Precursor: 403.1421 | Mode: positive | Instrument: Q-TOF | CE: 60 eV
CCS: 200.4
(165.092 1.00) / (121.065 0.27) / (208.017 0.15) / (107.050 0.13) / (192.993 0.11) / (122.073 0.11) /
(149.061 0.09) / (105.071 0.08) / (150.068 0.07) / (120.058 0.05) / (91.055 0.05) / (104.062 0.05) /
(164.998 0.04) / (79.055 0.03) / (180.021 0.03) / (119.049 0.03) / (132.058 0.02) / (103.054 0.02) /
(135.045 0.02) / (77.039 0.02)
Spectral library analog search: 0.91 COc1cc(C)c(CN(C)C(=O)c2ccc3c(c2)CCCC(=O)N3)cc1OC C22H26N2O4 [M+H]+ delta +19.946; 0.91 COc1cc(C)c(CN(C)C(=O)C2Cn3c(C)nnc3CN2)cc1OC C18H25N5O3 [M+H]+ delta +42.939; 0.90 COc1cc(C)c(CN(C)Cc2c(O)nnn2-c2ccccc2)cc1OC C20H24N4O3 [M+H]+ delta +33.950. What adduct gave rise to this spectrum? [M+H]+. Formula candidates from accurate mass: C12H25ClFN6O4P (+0.2 ppm), C21H23ClN2O4 (+0.5 ppm), C19H19FN4O5 (+2.2 ppm); 168 CHNOPSFCl formulas within 10 ppm. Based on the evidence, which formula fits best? C21H23ClN2O4. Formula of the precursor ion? C21H24ClN2O4+. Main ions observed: 208.017 C10H7ClNO2+; 192.993 C9H4ClNO2+; 165.092 C10H13O2+; 121.065 C8H9O+; 107.050 C7H7O+. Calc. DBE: 11. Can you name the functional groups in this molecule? amide, methoxy, benzene ring, indole, aryl chloride. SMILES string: COc1cc2c(C(=O)N(C)Cc3cc(OC)c(OC)cc3C)c[nH]c2cc1Cl.
